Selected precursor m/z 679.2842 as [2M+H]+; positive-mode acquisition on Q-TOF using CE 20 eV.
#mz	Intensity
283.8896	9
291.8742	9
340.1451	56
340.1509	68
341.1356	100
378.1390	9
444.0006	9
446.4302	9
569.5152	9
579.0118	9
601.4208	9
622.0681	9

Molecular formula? C19H18FN3O2
Annotated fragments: 340.1451 C19H19FN3O2+
